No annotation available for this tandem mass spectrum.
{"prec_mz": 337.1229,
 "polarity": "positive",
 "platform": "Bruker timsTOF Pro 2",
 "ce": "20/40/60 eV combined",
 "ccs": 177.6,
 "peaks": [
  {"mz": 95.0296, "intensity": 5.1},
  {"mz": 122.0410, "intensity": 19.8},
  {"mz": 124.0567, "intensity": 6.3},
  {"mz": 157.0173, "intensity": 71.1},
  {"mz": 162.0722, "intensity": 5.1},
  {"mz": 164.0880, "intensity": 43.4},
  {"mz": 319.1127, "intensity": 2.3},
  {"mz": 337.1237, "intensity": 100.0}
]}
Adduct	[M+H]+
Formula	C16H18ClFN4O
Smiles	Cc1c(Cl)c(C(=O)NC2CCN(c3ccccc3F)C2)nn1C
